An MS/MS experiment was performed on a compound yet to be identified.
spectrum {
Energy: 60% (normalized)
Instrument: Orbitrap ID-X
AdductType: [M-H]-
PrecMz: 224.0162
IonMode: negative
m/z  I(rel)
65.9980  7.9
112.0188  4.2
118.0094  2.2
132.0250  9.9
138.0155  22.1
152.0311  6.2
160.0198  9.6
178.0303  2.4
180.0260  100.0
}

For [M-H]- the neutral molecule weighs 224.0162 + 1.0073 = 225.0235.
Candidates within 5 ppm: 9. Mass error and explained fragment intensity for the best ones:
C10H5F2NO3 -1.2 ppm, 99%
C5H11N3O3S2 -3.1 ppm, 66%
C13H4FNO2 +3.9 ppm, 21%
Since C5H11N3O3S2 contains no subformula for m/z 160.0198, and C10H5F2NO3 yields C9H3FNO-, the latter is preferred.
Formula C10H5F2NO3 matches the most product ion signal (-1.2 ppm, 8 rings plus double bonds).
Fragment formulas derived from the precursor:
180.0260 C9H4F2NO-, loss of carbon dioxide (CO2)
160.0198 C9H3FNO-, loss of CHFO2
152.0311 C8H4F2N-, loss of C2O3
132.0250 C8H3FN-, loss of C2HFO3
These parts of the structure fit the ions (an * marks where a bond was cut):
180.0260 *c1c[nH]c2cc(F)c(F)cc2c1=O
Solution: 6,7-difluoro-4-oxo-1,4-dihydroquinoline-3-carboxylic acid (C10H5F2NO3), SMILES O=C(O)c1c[nH]c2cc(F)c(F)cc2c1=O.
